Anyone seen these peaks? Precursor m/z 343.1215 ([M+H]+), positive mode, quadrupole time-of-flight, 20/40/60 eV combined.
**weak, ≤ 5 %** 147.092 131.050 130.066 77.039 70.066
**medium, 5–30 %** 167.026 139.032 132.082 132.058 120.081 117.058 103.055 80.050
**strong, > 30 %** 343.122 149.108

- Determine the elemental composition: C19H19ClN2O2
- Precursor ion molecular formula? C19H20ClN2O2+
- Which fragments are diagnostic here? 77.039 = phenyl
- Annotation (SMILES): c1cccnc1C1CCCN1C(=O)C1COc2ccc(Cl)cc2C1
- Exam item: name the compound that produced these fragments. 2-[1-(6-chloro-3,4-dihydro-2H-1-benzopyran-3-carbonyl)pyrrolidin-2-yl]pyridine
